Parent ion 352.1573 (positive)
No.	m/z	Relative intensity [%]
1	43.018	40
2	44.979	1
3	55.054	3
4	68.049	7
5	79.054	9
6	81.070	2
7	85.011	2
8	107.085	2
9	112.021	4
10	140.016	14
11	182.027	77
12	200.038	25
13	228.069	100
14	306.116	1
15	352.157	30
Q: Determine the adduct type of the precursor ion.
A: [M+H]+
Q: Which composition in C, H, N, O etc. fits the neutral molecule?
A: C18H25NO4S
Q: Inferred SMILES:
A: O(CC)C(=O)c1c(NC(=O)CCC2CCCC2)sc(C(C)=O)c1C
Q: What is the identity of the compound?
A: ethyl 5-acetyl-2-[(3-cyclopentylpropanoyl)amino]-4-methyl-3-thiophenecarboxylate
Q: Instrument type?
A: Orbitrap ID-X, MSn scans merged into one pseudo-MS2
Q: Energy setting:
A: stepped or merged NCE 20/30/40/60
